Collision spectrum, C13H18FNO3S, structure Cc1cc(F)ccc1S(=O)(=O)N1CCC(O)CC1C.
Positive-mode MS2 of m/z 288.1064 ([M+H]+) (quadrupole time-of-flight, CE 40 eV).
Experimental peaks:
Dominant (above 30% of base peak) | 109.045 [C7H6F+]
Intermediate (5-30%) | 100.076 [C5H10NO+] / 173.007 [C7H6FO2S+]
Minor (below 5%) | 82.065 [C5H8N+] / 83.030 / 137.051 [C4H11NO2S+]
CCS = 156.6
